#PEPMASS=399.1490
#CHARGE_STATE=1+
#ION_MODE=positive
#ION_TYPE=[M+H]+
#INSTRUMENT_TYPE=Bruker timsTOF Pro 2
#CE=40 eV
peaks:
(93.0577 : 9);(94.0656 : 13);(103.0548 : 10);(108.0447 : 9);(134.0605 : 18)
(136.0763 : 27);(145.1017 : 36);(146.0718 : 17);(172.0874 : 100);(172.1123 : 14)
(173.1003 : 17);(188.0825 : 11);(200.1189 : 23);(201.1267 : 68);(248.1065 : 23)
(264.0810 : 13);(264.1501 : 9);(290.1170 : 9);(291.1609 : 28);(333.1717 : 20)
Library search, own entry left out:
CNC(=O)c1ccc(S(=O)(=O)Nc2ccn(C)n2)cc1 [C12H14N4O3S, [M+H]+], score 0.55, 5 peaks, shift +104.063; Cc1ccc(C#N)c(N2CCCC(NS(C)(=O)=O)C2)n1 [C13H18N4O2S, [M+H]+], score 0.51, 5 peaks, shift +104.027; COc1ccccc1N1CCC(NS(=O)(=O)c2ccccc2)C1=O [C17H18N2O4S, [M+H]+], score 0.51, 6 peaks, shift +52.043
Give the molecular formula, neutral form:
C20H22N4O3S
Molecule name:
N-(4-{[3-(4-propylphenyl)-1H-pyrazol-5-yl]sulfamoyl}phenyl)acetamide
Canonical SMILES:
CCCc1ccc(-c2cc(NS(=O)(=O)c3ccc(NC(C)=O)cc3)[nH]n2)cc1
